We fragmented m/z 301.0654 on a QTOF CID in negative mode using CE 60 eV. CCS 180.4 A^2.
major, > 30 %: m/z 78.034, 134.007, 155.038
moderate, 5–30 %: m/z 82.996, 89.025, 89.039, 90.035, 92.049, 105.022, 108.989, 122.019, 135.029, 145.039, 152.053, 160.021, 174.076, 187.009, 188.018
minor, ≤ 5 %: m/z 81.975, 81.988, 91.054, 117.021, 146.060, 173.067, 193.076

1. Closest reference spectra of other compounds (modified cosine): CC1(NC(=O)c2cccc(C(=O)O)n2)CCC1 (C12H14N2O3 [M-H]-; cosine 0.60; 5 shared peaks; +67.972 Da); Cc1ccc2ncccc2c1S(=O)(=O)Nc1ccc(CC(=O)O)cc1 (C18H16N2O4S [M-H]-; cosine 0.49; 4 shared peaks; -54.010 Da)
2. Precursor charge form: [M-H]-
3. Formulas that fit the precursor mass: C15H14N2O3S (+0.5 ppm), C9H20Cl2N4OS (-2.7 ppm), C8H14F3N4O3P (-9.6 ppm); 60 CHNOPSFCl formulas within 10 ppm
4. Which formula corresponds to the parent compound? C15H14N2O3S
5. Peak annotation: 155.038 C10H5NO-; 134.007 C7H4NS-; 78.034 C5H4N-
6. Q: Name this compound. 6-[2-(thiophen-2-yl)pyrrolidine-1-carbonyl]pyridine-2-carboxylic acid
7. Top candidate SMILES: C1(c2cccs2)CCCN1C(=O)c1cccc(C(=O)O)n1
